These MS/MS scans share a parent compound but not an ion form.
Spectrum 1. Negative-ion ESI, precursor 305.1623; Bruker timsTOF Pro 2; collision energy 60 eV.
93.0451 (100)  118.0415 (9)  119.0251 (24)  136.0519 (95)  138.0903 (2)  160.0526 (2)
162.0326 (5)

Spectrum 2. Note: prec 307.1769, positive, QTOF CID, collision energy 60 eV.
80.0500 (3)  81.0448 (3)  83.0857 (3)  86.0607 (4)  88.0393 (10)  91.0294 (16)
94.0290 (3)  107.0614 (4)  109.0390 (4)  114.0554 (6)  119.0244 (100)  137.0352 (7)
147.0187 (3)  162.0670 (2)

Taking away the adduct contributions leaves 306.1696 from 305.1623 as [M-H]-, 306.1696 from 307.1769 as [M+H]+.
Chemical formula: C15H22N4O3
Identify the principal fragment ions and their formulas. from the [M-H]- precursor, 162.0326 C7H4N3O2-; 136.0519 C6H6N3O-; 119.0251 C6H3N2O-; 118.0415 C6H4N3-; 93.0451 C5H5N2-
Proposed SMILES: CC(C)CC1COCCN1C(=O)Nc1ccc(C(N)=O)nc1
